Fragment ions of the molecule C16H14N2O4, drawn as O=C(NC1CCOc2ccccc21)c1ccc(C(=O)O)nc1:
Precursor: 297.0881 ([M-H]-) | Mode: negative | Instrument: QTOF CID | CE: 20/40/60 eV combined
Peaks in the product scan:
Minor [up to 5%]: m/z 78.0337, 223.0508, 224.0587, 297.0876
Moderate [5 to 30%]: m/z 93.0336, 118.0291, 225.0665
Major [over 30%]: m/z 253.0979
Ion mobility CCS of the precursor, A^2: 191.0
